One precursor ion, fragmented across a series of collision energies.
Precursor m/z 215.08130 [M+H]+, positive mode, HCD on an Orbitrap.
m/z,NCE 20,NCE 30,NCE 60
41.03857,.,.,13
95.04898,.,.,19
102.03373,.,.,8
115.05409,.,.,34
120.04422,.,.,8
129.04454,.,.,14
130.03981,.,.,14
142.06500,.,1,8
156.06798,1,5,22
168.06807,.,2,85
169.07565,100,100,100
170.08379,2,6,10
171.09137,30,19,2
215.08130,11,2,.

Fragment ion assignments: 171.09137 C11H11N2+, 169.07565 C11H9N2+, 168.06807 C11H8N2+, 156.06798 C10H8N2+, 129.04454 C8H5N2+, 41.03857 C3H5+. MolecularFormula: C12H10N2O2. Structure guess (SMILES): O=C(O)c1nc2ccccc2nc1C1CC1. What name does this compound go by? 3-cyclopropylquinoxaline-2-carboxylic acid.
